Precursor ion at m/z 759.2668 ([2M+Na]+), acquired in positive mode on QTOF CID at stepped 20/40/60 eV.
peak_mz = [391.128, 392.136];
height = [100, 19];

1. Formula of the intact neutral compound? C20H20N2O5
